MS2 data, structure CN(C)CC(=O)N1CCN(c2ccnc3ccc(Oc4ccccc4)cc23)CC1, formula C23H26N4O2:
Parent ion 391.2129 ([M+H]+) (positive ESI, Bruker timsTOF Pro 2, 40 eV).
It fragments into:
picco 98.061: 8 (C5H8NO+)
picco 155.063: 5
picco 155.117: 21 (C8H15N2O+)
picco 222.092: 5 (C15H12NO+)
picco 237.102: 6 (C15H13N2O+)
picco 249.103: 74 (C16H13N2O+)
picco 261.103: 5 (C17H13N2O+)
picco 263.119: 51 (C17H15N2O+)
picco 304.146: 19 (C19H18N3O+)
picco 305.155: 6
picco 306.161: 100 (C19H20N3O+)
picco 318.161: 5 (C20H20N3O+)
picco 334.156: 57 (C20H20N3O2+)
picco 346.159: 9 (C21H20N3O2+)
picco 391.214: 79 (C23H27N4O2+)
Collision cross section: 194.2
